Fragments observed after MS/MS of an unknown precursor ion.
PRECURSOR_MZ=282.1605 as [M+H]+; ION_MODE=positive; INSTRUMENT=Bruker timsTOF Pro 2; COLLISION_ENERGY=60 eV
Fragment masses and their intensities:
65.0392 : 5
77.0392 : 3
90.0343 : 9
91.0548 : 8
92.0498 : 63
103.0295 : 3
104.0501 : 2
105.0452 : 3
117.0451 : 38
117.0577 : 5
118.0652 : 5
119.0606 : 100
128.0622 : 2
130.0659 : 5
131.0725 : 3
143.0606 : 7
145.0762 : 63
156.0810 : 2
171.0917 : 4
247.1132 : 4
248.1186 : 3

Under [M+H]+, neutral M equals 282.1605 - 1.0073 = 281.1532 Da.
Mass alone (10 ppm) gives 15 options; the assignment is C17H19N3O, error +1.5 ppm, RDBE 10.
Assign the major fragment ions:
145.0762 C9H9N2+, loss of C8H11NO
143.0606 C9H7N2+, loss of C8H13NO
119.0606 C7H7N2+, loss of C10H13NO
118.0652 C8H8N+, loss of C9H12N2O
117.0577 C8H7N+, loss of C9H13N2O
117.0451 C7H5N2+, loss of C10H15NO
92.0498 C6H6N+, loss of C11H14N2O
91.0548 C7H7+, loss of C10H13N3O; benzyl/tropylium
90.0343 C6H4N+, loss of C11H16N2O
The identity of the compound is N(Cc1cn2c(C)cccc2n1)c1cc(CO)ccc1C, formula C17H19N3O.
